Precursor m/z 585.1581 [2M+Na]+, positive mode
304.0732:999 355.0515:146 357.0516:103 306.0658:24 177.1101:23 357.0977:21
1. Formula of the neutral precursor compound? C12H15N3O3S
2. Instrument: Bruker timsTOF Pro 2
3. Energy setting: 20/40/60 eV combined
4. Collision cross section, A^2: 241.8
